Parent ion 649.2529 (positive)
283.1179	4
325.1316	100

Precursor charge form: [2M+H]+
Formula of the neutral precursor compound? C17H16N4O3
Instrument: Bruker timsTOF Pro 2
CE: 20 eV
Collision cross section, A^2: 193.6
